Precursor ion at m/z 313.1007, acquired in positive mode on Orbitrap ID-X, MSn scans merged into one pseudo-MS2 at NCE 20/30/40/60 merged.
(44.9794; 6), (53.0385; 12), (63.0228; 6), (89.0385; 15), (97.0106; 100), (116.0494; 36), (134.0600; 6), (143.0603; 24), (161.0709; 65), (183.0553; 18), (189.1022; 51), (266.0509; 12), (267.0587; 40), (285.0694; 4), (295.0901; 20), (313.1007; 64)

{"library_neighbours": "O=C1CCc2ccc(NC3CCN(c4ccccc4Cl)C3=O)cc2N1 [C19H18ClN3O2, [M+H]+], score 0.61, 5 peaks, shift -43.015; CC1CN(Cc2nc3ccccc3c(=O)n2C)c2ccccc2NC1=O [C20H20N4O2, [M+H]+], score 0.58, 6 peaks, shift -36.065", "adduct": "[M+H]+", "formula": "C17H16N2O2S", "fragments": "267.0587 C15H11N2OS+; 189.1022 C11H13N2O+; 161.0709 C9H9N2O+; 116.0494 C8H6N+; 97.0106 C5H5S+", "groups": "amide; benzene ring; pyridine; thiophene", "smiles": "CCOc1ccc2cccc(NC(=O)Cc3cccs3)c2n1"}
